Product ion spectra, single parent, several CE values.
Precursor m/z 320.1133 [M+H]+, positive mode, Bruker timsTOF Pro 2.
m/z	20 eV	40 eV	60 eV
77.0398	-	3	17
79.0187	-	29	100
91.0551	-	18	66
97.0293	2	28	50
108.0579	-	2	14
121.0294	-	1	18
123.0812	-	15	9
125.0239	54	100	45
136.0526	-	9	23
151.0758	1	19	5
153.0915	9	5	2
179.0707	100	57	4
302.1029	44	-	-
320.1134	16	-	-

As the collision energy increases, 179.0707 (C10H11O3+) gives way to 79.0187 (C5H3O+) as the dominant ion.
- Elemental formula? C16H17NO6
- Resolved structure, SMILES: COc1cc(C(=O)NCc2ccc(C(=O)O)o2)cc(OC)c1C
